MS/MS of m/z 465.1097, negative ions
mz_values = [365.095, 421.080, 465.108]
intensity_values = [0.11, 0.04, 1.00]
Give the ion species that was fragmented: [M-H]-
Possible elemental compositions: C27H24ClFO2S (0.0 ppm), C22H21F3N2O4S (-0.9 ppm), C11H24ClF5N6O4S (-4.0 ppm), C12H22F3N6O8P (-4.1 ppm), C21H26ClF3O4S (-4.9 ppm); 194 CHNOPSFCl formulas within 5 ppm
So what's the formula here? C22H21F3N2O4S
Assign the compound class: Benzene and substituted derivatives / Anilides
Compound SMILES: Cc1c(C(=O)Nc2ccc(S(C)(=O)=O)cc2)cn(CCO)c1-c1ccccc1C(F)(F)F
What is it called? Esaxerenone
MS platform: Orbitrap ID-X
Which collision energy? NCE 20%
